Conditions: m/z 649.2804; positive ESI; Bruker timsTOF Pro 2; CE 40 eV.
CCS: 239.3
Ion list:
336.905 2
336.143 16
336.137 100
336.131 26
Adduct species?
[2M+Na]+
Monoisotopic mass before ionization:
313.1460
From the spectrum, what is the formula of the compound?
C14H23N3O3S
Precursor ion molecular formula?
C28H46N6NaO6S2+
